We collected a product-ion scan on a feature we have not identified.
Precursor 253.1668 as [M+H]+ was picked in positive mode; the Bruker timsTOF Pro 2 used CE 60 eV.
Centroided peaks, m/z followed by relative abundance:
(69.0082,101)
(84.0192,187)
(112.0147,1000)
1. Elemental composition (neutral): C12H20N4O2
2. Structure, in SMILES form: CCC(CC)C1CCN(C(=O)c2nc(=O)[nH][nH]2)C1
